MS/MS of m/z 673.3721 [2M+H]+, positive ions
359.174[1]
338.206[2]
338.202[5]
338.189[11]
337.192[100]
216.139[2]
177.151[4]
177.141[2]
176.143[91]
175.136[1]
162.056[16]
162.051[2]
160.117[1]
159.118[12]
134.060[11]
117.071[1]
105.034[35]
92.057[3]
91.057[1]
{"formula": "C21H24N2O2", "fragments": "337.192 C21H25N2O2+; 176.143 C12H18N+; 105.034 C7H5O+", "groups": "amide; benzene ring", "smiles": "O=C(CNC(=O)c1ccccc1)NC1CCC(c2ccccc2)CC1", "instrument": "Bruker timsTOF Pro 2", "collision_energy": "stepped 20/40/60 eV", "ccs": "264.7"}
